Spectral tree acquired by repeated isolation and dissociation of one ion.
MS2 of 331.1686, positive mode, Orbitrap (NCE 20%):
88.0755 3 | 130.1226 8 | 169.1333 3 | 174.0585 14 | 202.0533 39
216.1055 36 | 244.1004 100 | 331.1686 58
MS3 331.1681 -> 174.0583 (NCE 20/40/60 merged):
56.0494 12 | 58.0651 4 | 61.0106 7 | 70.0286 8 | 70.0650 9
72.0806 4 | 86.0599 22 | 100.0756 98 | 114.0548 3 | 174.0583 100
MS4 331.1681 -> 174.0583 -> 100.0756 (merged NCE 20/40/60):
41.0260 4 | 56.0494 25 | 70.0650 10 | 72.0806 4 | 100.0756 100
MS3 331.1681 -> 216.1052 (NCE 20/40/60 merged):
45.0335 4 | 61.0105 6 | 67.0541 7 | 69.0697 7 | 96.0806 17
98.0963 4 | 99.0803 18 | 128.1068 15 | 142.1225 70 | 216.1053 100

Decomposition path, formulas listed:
C15H27N2O4S+ -(C8H15NO2)-> C7H12NO2S+ -(C2H2OS)-> C5H10NO+
C15H27N2O4S+ -(C5H9NO2)-> C10H18NO2S+
Precursor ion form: [M+H]+. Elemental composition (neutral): C15H26N2O4S. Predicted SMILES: C1COCCN1C(=O)CSCC(=O)N1CCC(C)C(OC)C1.
